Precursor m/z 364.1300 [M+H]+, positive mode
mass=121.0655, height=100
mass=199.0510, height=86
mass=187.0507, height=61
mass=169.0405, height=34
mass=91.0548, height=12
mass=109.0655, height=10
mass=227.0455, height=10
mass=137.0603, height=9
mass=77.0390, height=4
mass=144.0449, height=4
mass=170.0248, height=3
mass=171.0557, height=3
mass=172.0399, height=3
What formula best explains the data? C20H17N3O4. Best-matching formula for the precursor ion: C20H18N3O4+. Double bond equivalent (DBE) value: 14. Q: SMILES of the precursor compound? COc1cccc(CNC(=O)Cn2cnc3c(oc4ccccc43)c2=O)c1. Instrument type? Bruker timsTOF Pro 2. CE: 40 eV. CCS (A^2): 191.3.
